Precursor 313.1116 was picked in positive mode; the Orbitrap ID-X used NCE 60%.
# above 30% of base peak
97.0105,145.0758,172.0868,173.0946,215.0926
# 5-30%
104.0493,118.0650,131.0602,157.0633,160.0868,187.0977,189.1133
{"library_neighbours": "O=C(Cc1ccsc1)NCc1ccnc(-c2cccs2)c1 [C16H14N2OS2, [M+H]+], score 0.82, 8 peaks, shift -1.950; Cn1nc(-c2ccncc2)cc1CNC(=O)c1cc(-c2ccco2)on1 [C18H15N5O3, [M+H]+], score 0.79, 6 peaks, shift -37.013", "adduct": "[M+H]+", "candidate_formulas": "C12H21FO6S (+0.1 ppm), C16H16N4OS (-0.5 ppm), C11H19F2N2O4P (-2.3 ppm), C18H17ClN2O (+4.4 ppm), C11H11F3N8 (-5.0 ppm); 26 CHNOPSFCl formulas within 5 ppm", "formula": "C16H16N4OS", "fragments": "215.0926 C11H11N4O+; 189.1133 C10H13N4+; 187.0977 C10H11N4+; 173.0946 C10H11N3+; 172.0868 C10H10N3+; 157.0633 C9H7N3+; 131.0602 C8H7N2+; 97.0105 C5H5S+", "groups": "amide; pyridine; thiophene; pyrazole", "smiles": "c1ncc(-c2cnn(C)c2)cc1CNC(=O)Cc1ccsc1"}
